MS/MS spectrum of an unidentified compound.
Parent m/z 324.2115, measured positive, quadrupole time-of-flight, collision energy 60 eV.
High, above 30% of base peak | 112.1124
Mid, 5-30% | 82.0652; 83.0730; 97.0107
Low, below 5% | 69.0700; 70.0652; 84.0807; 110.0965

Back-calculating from [M+H]+, 324.2115 - 1.0073 yields a neutral mass of 323.2042 Da.
Of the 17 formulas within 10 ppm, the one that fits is C17H29N3OS (+3.4 ppm, RDBE 5).
Fragments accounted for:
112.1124 C7H14N+, loss of C10H16N2OS
110.0965 C7H12N+, loss of C10H18N2OS
97.0107 C5H5S+, loss of C12H25N3O
84.0807 C5H10N+, loss of C12H20N2OS; tetrahydropyridinium (piperidine type)
83.0730 C5H9N+, loss of C12H21N2OS
82.0652 C5H8N+, loss of C12H22N2OS
Portions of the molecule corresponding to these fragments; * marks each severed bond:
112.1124 *CC1CCN(C)CC1
110.0965 *CC1CCN(C)CC1
97.0107 *Cc1cccs1
83.0730 *C1CCN(*)CC1
Formula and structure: C17H29N3OS; CC(CNC(=O)N(C)CC1CCN(C)CC1)Cc1cccs1
